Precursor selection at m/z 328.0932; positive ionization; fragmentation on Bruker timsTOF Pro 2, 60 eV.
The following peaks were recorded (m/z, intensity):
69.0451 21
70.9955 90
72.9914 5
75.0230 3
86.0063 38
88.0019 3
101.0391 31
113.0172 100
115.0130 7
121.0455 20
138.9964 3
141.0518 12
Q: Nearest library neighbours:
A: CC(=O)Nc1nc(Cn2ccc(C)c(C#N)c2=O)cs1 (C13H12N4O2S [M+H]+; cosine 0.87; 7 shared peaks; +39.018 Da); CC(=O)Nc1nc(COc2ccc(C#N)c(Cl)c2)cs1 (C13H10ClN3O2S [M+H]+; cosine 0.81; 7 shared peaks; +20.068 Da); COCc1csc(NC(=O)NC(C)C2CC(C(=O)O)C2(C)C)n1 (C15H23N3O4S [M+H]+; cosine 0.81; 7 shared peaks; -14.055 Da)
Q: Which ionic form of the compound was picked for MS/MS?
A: [M+H]+
Q: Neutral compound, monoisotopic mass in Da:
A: 327.0853
Q: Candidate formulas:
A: C6H17ClF3N7OS (+1.0 ppm), C14H15F2N3O2S (+1.9 ppm), C11H19ClF5NS (+3.8 ppm), C9H15F6N3OS (+5.9 ppm), C12H14F5N3S (+9.4 ppm); 68 CHNOPSFCl formulas within 10 ppm
Q: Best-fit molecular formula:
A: C14H15F2N3O2S
Q: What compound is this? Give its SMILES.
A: COCc1csc(NC(=O)NCCc2cc(F)ccc2F)n1
Q: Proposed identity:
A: 1-[2-(2,5-difluorophenyl)ethyl]-3-[4-(methoxymethyl)-1,3-thiazol-2-yl]urea
